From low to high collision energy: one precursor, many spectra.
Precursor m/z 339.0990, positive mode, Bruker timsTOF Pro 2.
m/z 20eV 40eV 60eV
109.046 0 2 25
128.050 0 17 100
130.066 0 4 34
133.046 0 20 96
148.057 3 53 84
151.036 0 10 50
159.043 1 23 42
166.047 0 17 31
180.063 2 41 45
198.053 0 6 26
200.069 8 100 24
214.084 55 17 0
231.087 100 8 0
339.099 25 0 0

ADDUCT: [M+H]+
FORMULA: C13H17F3N2O3S
NAME: N,N-dimethyl-2-[2-(trifluoromethyl)phenyl]morpholine-4-sulfonamide
SMILES: CN(C)S(=O)(=O)N1CCOC(c2ccccc2C(F)(F)F)C1
